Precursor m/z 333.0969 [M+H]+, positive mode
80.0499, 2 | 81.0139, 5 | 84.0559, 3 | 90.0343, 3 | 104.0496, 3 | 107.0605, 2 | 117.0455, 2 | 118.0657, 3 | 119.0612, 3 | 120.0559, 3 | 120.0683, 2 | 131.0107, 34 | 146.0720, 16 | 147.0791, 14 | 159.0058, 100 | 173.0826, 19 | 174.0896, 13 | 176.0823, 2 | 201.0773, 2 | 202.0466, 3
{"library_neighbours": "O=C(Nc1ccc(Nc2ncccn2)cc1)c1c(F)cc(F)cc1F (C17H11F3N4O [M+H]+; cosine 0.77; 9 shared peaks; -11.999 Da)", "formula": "C16H11F3N4O", "precursor_ion": "C16H12F3N4O+", "fragments": "173.0826 C9H9N4+; 159.0058 C7H2F3O+; 131.0107 C6H2F3+", "groups": "amide; benzene ring; aryl fluoride", "smiles": "Cc1nncn1-c1cccc(NC(=O)c2cc(F)c(F)cc2F)c1", "instrument": "Bruker timsTOF Pro 2", "collision_energy": "60 eV", "ccs": "178.6"}
